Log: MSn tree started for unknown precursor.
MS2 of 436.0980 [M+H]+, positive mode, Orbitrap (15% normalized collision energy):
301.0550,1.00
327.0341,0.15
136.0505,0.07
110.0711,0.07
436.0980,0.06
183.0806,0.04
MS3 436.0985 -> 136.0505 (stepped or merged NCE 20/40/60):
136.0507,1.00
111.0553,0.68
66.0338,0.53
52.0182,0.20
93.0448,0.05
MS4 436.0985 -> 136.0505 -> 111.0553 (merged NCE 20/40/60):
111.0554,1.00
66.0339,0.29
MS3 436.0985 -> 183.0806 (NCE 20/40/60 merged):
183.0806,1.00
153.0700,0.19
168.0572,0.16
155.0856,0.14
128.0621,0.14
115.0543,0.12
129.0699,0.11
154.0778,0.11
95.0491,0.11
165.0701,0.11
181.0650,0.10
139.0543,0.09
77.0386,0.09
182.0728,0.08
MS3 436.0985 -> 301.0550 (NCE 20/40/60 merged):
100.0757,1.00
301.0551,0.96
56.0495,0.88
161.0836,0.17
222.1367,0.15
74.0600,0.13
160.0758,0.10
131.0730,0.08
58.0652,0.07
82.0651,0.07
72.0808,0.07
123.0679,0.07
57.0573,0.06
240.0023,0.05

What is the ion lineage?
C18H23BrN5O3+ -(C12H17BrN2O2)-> C6H6N3O+
C18H23BrN5O3+ -(C6H5N3O)-> C12H18BrN2O2+
Formula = C18H22BrN5O3
Class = N-phenylureas
Smiles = c1(OCC2CNCCO2)cc(C)c(Br)cc1NC(=O)Nc1cnc(C)cn1
Name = Rabusertib
